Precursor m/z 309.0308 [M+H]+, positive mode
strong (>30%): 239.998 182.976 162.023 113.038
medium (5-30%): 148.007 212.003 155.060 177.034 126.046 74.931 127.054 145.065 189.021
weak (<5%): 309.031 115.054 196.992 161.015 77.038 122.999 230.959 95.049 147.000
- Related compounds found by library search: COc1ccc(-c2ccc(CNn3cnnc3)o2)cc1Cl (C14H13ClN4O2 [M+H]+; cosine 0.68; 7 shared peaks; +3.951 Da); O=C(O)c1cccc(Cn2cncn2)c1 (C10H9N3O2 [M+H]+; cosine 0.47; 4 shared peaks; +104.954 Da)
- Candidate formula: C13H10Cl2N4O
- Annotated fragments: 239.998 C11H8Cl2NO+, 212.003 C10H8Cl2N+, 196.992 C10H7Cl2+, 182.976 C9H5Cl2+, 162.023 C10H7Cl+, 161.015 C10H6Cl+, 148.007 C9H5Cl+, 77.038 C6H5+
- Which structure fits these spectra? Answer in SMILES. c1(-c2ccc(CNn3cnnc3)o2)cc(Cl)ccc1Cl
- Instrument: Orbitrap ID-X, MSn scans merged into one pseudo-MS2
- Which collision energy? merged NCE 15/20/40/60
